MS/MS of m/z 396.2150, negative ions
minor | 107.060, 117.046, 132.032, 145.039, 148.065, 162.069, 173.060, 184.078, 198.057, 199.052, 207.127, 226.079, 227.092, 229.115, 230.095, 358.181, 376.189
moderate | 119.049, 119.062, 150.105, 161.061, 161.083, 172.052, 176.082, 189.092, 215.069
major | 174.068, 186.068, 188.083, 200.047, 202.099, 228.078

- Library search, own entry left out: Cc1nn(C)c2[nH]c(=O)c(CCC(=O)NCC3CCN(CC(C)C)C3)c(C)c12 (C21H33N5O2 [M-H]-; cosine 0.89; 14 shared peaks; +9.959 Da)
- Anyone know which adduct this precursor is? [M-H]-
- Monoisotopic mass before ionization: 397.2226
- Determine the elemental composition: C20H27N7O2
- What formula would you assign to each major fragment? 228.078 C12H10N3O2-; 202.099 C11H12N3O-; 188.083 C10H10N3O-; 186.068 C10H8N3O-; 174.068 C9H8N3O-
- Structural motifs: amide, pyridine, pyrazole, pyrimidine
- Top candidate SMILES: Cc1cc(CNC(=O)CCc2c(C)c3c(C)nn(C)c3[nH]c2=O)nc(N(C)C)n1
- Which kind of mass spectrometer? Bruker timsTOF Pro 2
- Energy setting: 60 eV
- Collision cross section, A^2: 201.7
